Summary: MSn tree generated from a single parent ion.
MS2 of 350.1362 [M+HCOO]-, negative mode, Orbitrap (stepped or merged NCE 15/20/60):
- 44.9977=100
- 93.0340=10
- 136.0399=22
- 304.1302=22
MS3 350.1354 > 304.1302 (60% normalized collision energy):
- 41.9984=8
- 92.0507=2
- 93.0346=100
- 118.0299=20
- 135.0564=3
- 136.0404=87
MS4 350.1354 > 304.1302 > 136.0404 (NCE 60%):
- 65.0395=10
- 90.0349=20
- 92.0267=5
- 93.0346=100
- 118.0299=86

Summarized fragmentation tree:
C16H20N3O6- -(CH2O2)-> C15H18N3O4- -(C8H12N2O2)-> C7H6NO2-
1. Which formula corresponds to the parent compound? C15H19N3O4
2. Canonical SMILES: C(N)(=O)c1ccc(OCC(=O)NC2C(=O)NCCC2C)cc1
